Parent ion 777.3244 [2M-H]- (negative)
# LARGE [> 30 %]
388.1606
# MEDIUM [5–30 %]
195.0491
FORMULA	C19H21F2N5O2
SMILES	O=C(Nc1nc(-c2c(F)cccc2F)n[nH]1)C1CC(=O)N(C2CCCCC2)C1
INSTRUMENT	Bruker timsTOF Pro 2
COLLISION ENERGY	stepped 20/40/60 eV
CCS	279.1
